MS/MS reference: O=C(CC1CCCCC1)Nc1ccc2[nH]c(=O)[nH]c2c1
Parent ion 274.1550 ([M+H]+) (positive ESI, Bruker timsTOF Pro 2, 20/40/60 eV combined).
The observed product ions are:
[
274.155: 1.00
150.067: 0.29
149.059: 0.12
133.040: 0.08
107.060: 0.08
95.060: 0.07
108.068: 0.06
122.072: 0.06
190.061: 0.06
151.051: 0.05
80.049: 0.04
105.045: 0.03
148.053: 0.02
]
Collision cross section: 180.7
